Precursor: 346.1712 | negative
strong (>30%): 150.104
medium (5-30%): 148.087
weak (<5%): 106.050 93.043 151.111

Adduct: [M-H]-
Candidate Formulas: C11H24F3N5O4 (+1.3 ppm), C17H25N5OS (+1.4 ppm), C16H29NO5S (+5.3 ppm), C9H26FN7O4S (+9.7 ppm); 36 CHNOPSFCl formulas within 10 ppm
Formula: C17H25N5OS
Precursor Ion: C17H24N5OS-
Fragments: 150.104 C8H12N3-; 148.087 C8H10N3-
Smiles: Cc1nc(CC(C)C)c(NC(=O)N2CCC(c3c[nH]cn3)CC2)s1
Name: 4-(1H-imidazol-4-yl)-N-[2-methyl-4-(2-methylpropyl)-1,3-thiazol-5-yl]piperidine-1-carboxamide
Instrument: Bruker timsTOF Pro 2
Collision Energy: 40 eV
Ccs: 209.9
